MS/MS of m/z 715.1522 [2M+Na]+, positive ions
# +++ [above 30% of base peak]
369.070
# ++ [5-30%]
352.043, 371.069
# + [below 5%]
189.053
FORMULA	C17H18N2O2S2
FRAGMENTS	369.070 C17H18N2NaO2S2+; 352.043 C17H15NNaO2S2+
INSTRUMENT	Bruker timsTOF Pro 2
COLLISION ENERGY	60 eV
CCS	262.6
